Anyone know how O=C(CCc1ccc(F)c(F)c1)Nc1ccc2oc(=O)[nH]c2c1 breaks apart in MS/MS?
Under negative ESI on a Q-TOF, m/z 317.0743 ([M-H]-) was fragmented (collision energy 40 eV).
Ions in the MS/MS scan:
Major (30-100%): 148.028 [C7H4N2O2-] 149.036 [C7H5N2O2-]
Moderate (5-30%): 121.041 [C6H5N2O-] 317.076 [C16H11F2N2O3-]
Minor (0-5%): 175.013 [C8H3N2O3-]
Ion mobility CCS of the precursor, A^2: 172.9
